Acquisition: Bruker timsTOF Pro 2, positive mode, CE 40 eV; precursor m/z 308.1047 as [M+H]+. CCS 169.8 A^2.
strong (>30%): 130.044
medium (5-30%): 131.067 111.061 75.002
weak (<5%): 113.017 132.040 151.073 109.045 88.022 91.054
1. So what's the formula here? C12H16F3N3OS
2. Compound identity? N-(5-ethyl-1,3,4-thiadiazol-2-yl)-3-(trifluoromethyl)cyclohexane-1-carboxamide
3. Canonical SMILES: CCc1nnc(NC(=O)C2CCCC(C(F)(F)F)C2)s1
